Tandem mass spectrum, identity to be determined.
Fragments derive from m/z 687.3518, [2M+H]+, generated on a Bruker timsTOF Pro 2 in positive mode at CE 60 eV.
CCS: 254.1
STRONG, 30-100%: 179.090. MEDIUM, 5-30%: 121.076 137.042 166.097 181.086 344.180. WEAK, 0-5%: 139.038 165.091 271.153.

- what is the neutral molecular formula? C19H25N3OS
- What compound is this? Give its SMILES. CC(C)Sc1ccc(C(C)NC(=O)N(C)Cc2ccncc2)cc1
